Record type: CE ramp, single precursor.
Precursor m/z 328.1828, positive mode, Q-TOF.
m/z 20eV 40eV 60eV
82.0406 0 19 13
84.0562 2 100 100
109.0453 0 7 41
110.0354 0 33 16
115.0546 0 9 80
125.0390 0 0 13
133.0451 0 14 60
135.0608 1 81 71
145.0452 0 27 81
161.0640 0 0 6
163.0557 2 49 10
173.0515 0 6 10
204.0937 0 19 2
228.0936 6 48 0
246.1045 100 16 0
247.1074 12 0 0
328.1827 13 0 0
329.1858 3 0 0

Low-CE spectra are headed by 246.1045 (C13H13FN3O+); high-CE spectra are headed by 84.0562 (C3H6N3+).
Question: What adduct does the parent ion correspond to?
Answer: [M+H]+
Question: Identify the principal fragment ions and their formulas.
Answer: 246.1045 C13H13FN3O+, 228.0936 C13H11FN3+, 204.0937 C11H11FN3+, 163.0557 C10H8FO+, 145.0452 C10H6F+, 135.0608 C9H8F+, 133.0451 C9H6F+, 125.0390 C10H5+
Question: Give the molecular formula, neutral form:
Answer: C19H22FN3O
Question: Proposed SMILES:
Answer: O=C(Nc1ccnn1C1CCCCC1)C1CC1c1cccc(F)c1
